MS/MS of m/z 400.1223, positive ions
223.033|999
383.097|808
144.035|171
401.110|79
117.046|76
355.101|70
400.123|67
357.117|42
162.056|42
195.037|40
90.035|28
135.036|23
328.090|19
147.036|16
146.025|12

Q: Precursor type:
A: [M+H]+
Q: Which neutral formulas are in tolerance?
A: C19H15F2N5O3 (+1.8 ppm), C13H26ClN5O3S2 (-3.8 ppm), C11H26Cl2F2N5O2P (-4.8 ppm), C14H21F4N5S2 (-6.1 ppm), C25H13N5O (+7.6 ppm); 156 CHNOPSFCl formulas within 10 ppm
Q: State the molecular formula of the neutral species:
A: C19H15F2N5O3
Q: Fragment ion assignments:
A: 383.097 C19H13F2N4O3+; 357.117 C18H15F2N4O2+; 355.101 C18H13F2N4O2+; 223.033 C10H5F2N2O2+; 195.037 C9H5F2N2O+
Q: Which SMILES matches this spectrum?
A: NC(=O)N1CCc2ccc(NC(=O)c3ccc(-c4noc(C(F)F)n4)cc3)cc21
Q: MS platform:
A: Bruker timsTOF Pro 2
Q: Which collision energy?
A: 20/40/60 eV combined
Q: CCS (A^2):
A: 202.5
